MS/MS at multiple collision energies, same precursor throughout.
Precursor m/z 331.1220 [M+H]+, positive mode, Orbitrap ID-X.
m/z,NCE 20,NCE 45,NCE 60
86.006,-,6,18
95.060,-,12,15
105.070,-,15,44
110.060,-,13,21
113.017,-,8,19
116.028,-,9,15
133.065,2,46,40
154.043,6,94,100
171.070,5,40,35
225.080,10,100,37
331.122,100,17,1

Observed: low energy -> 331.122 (C16H19N4O2S+) base peak; high energy -> 154.043 (C6H8N3S+) base peak.
1. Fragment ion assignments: 225.080 C9H13N4OS+, 171.070 C6H11N4S+, 154.043 C6H8N3S+, 133.065 C9H9O+, 116.028 C3H6N3S+, 113.017 C4H5N2S+, 110.060 C6H8NO+, 105.070 C8H9+
2. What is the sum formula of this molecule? C16H18N4O2S
3. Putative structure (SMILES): Cc1nnc(N2CC(NC(=O)C3CCc4ccccc4O3)C2)s1
